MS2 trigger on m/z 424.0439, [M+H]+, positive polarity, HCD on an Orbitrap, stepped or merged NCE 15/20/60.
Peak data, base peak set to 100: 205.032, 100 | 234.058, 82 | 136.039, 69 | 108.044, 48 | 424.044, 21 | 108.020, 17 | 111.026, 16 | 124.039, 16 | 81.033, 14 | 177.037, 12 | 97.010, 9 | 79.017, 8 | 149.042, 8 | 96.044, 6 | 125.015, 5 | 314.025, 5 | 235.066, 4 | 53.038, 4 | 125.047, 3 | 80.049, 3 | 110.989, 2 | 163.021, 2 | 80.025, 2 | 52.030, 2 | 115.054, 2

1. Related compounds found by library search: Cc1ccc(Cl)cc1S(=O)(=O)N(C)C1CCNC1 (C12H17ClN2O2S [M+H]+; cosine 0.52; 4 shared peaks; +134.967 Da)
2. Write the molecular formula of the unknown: C19H18ClNO4S2
3. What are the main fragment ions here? 234.058 C12H12NO2S+; 205.032 C11H9O2S+; 136.039 C7H6NO2+; 124.039 C6H6NO2+; 111.026 C6H7S+; 108.044 C6H6NO+; 97.010 C5H5S+; 81.033 C5H5O+
4. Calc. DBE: 11
5. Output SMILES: O=C(NCCc1cccs1)c1ccc(CS(=O)(=O)Cc2ccccc2Cl)o1
